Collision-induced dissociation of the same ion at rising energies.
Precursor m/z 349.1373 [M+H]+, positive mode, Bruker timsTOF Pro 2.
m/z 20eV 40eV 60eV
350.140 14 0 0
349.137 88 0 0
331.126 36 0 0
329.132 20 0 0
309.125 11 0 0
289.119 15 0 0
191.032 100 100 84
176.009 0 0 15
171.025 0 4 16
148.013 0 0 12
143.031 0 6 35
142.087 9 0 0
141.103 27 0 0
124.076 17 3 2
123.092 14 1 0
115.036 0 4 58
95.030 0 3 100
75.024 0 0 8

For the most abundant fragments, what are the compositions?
331.126 C15H18F3N2O3+, 329.132 C15H19F2N2O4+, 309.125 C15H18FN2O4+, 289.119 C15H17N2O4+, 191.032 C8H6F3O2+, 176.009 C7H3F3O2+, 171.025 C8H5F2O2+, 148.013 C6H3F3O+
Proposed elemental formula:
C15H19F3N2O4
Proposed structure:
CCc1occ(C(F)(F)F)c1C(=O)N1CC(O)C(CC(=O)NC)C1
Name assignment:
rac-2-[(3R,4S)-1-[2-ethyl-4-(trifluoromethyl)furan-3-carbonyl]-4-hydroxypyrrolidin-3-yl]-N-methylacetamide
